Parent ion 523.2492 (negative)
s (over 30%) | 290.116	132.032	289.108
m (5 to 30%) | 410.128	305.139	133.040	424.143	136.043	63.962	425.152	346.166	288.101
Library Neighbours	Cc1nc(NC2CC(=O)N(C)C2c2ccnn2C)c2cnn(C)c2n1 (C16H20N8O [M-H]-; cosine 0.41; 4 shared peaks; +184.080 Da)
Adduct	[M-H]-
Neutral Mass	524.2570
Candidate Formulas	C27H36N6O3S (-0.9 ppm), C21H35F3N6O6 (-1.0 ppm), C26H44Cl2F2N2S (-1.1 ppm), C19H44Cl2FN6O3P (-1.7 ppm), C15H39F2N10O4PS (-3.3 ppm); 148 CHNOPSFCl formulas within 5 ppm
Formula	C27H36N6O3S
Fragments	410.128 C20H20N5O3S-, 346.166 C20H20N5O-, 136.043 C4H10NO2S-, 63.962 O2S-
Class	Benzenoids > Benzene and substituted derivatives > Benzenesulfonamides
Name	Fedratinib
Smiles	Cc1cnc(Nc2ccc(OCCN3CCCC3)cc2)nc1Nc1cccc(S(=O)(=O)NC(C)(C)C)c1
Instrument	Orbitrap ID-X
Collision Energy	NCE 60
